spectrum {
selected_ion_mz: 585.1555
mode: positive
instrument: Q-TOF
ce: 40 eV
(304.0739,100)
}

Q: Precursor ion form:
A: [2M+Na]+
Q: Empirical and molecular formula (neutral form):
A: C12H15N3O3S
